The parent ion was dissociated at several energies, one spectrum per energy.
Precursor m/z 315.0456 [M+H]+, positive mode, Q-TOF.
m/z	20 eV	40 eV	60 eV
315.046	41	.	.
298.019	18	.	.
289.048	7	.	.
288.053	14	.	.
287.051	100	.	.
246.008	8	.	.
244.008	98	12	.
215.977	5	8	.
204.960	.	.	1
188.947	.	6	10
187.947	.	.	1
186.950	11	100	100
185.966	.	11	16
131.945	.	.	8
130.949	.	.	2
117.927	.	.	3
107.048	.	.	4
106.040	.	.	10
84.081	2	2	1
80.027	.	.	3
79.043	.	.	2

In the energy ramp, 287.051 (C10H16BrN4O+) starts as the base peak and 186.950 (C5H4BrN2O+) ends as it.
Fragments	298.019 C11H13BrN3O2+; 287.051 C10H16BrN4O+; 244.008 C8H11BrN3O+; 186.950 C5H4BrN2O+; 185.966 C5H5BrN3+
Formula	C11H15BrN4O2
Smiles	Cc1n[nH]c(C(=O)N2CCCNC(=O)C2C)c1Br
